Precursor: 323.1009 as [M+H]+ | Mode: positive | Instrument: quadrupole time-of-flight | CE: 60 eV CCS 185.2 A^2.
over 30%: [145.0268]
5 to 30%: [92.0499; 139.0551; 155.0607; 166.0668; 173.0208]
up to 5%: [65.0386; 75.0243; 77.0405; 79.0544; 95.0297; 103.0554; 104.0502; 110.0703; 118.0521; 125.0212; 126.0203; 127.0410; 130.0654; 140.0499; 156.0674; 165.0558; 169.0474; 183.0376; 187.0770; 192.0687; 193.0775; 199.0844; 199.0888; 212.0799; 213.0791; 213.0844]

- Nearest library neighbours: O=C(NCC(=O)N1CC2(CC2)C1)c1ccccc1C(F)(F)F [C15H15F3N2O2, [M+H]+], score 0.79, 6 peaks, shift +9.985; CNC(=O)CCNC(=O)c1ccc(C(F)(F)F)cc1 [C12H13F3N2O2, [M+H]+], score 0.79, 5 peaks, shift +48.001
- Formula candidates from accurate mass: C17H17F2O2P (+0.6 ppm), C16H13F3N2O2 (+2.2 ppm), C16H16F2N2OS (-4.7 ppm), C12H20FN2O3PS (+6.2 ppm), C11H20ClN4O3P (-7.9 ppm); 73 CHNOPSFCl formulas within 10 ppm
- Which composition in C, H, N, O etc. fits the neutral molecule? C16H13F3N2O2
- Structure, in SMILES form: CC(=O)Nc1cccc(NC(=O)c2ccccc2C(F)(F)F)c1
